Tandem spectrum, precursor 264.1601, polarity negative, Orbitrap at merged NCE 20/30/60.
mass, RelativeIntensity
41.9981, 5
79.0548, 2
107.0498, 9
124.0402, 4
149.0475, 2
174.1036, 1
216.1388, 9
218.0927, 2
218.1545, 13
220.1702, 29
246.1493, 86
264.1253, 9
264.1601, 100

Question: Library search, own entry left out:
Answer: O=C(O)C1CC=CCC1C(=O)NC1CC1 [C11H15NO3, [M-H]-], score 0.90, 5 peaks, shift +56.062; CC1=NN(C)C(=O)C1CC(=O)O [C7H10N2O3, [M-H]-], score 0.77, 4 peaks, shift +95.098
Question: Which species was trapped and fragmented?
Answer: [M-H]-
Question: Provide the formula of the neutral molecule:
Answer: C15H23NO3
Question: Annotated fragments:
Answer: 246.1493 C15H20NO2-; 220.1702 C14H22NO-; 218.1545 C14H20NO-; 216.1388 C14H18NO-; 124.0402 C6H6NO2-; 107.0498 C7H7O-; 41.9981 CNO-
Question: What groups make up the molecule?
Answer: carboxylic acid, amide
Question: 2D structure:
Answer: CC1CCC(NC(=O)C2CC=CCC2C(=O)O)CC1
